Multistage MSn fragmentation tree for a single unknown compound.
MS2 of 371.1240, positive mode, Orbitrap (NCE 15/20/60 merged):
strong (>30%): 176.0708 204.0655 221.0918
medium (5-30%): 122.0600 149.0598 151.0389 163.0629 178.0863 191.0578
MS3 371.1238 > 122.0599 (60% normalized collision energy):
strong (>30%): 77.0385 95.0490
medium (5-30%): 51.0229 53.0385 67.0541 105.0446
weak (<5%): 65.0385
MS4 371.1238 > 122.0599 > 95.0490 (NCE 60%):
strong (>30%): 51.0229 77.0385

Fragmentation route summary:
C19H19N2O6+ -(C12H11NO5)-> C7H8NO+ -(CHN)-> C6H7O+
- Ion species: [M+H]+
- Formula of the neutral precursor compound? C19H18N2O6
- So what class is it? Carboxylic acids and derivatives
- Which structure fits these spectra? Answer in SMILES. COc1ccc(OC)c2[nH]c(C(=O)NC(C(=O)O)c3ccc(O)cc3)cc12
